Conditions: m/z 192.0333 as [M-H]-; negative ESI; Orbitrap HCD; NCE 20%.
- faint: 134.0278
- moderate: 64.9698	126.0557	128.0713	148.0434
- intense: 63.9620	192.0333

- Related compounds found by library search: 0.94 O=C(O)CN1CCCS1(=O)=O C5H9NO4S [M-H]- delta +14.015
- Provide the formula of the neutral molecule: C6H11NO4S
- Which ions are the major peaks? 148.0434 C5H10NO2S-, 128.0713 C6H10NO2-, 126.0557 C6H8NO2-, 64.9698 HO2S-, 63.9620 O2S-
- Substructures: carboxylic acid; sulfonamide
- In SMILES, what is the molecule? O=C(O)CN1CCCCS1(=O)=O
